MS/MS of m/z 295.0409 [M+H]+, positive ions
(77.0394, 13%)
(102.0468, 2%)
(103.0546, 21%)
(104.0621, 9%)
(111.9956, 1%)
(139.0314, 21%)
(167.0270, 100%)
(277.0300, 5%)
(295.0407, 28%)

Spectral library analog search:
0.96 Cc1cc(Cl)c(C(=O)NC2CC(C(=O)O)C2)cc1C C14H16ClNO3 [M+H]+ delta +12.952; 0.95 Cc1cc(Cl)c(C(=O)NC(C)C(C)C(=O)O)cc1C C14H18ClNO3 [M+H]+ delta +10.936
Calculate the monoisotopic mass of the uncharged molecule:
294.0327
Identify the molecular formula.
C14H12Cl2N2O
Fragment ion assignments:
167.0270 C9H8ClO+; 139.0314 C8H8Cl+; 103.0546 C8H7+
Functional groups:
amide; benzene ring; pyridine; aryl chloride
Predicted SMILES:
Cc1cc(Cl)c(C(=O)Nc2ncccc2Cl)cc1C
MS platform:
Bruker timsTOF Pro 2
Energy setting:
20/40/60 eV combined
